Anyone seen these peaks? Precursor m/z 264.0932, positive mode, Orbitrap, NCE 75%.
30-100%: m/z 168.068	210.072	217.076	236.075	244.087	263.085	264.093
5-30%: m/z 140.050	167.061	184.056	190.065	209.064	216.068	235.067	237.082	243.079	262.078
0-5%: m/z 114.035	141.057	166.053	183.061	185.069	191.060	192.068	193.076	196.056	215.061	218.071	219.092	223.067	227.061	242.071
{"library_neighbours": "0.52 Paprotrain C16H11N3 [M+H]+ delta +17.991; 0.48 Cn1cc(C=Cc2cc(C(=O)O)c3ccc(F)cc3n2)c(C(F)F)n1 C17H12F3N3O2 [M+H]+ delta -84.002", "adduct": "[M+H]+", "formula": "C16H10FN3", "fragments": "263.085 C16H10FN3+, 244.087 C16H10N3+, 243.079 C16H9N3+, 168.068 C11H8N2+, 167.061 C11H7N2+", "neutral_losses": "FH (hydrogen fluoride) to 244.087", "class": "Pyridoindoles", "smiles": "Fc1ccc(-c2ccc3c(c2)[nH]c2ccncc23)cn1"}
